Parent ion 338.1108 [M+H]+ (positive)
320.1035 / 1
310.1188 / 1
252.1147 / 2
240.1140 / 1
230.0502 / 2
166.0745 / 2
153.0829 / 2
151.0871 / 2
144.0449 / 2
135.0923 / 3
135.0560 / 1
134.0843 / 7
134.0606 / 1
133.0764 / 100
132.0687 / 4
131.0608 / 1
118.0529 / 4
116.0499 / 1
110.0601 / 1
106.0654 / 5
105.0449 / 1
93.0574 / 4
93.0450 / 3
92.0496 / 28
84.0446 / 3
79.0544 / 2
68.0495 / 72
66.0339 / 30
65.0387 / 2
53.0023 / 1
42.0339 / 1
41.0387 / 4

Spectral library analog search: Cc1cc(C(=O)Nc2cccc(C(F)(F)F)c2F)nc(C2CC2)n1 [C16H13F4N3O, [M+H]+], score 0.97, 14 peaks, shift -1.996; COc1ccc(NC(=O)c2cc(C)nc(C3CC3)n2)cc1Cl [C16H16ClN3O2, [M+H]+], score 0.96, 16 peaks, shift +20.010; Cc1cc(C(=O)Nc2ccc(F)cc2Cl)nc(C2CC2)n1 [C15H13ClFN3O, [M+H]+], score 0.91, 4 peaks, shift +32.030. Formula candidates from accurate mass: C16H14F3N3O2 (-0.9 ppm), C14H25ClNO2PS (+0.9 ppm), C9H14F3N9S (-2.9 ppm), C11H23ClF2NO4P (+4.1 ppm); 38 CHNOPSFCl formulas within 5 ppm. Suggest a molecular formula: C16H14F3N3O2. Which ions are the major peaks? 134.0843 C8H10N2+, 133.0764 C8H9N2+, 132.0687 C8H8N2+, 93.0574 C6H7N+, 92.0496 C6H6N+. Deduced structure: Cc1cc(C(=O)Nc2ccccc2OC(F)(F)F)nc(C2CC2)n1. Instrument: Orbitrap ID-X. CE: 60% (normalized).
